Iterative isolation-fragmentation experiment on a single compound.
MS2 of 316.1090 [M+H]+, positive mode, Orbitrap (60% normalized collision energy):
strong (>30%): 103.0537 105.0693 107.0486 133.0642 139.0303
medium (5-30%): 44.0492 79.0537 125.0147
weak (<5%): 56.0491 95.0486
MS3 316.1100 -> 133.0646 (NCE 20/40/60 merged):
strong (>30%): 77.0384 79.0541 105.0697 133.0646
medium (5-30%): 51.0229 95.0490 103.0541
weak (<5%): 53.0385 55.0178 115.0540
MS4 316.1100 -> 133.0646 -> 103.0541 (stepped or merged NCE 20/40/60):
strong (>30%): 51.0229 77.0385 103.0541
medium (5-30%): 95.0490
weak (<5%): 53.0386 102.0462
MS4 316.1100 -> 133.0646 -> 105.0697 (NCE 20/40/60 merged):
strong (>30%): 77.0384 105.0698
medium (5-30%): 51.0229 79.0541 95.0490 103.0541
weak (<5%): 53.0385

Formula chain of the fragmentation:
C18H19ClNO2+ -(C9H10ClNO)-> C9H9O+ -(CH2O)-> C8H7+
C18H19ClNO2+ -(C9H10ClNO)-> C9H9O+ -(CO)-> C8H9+
Which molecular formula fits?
C18H18ClNO2
Which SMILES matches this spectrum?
O=C(CCc1cccc(Cl)c1)NCC1COc2ccccc21
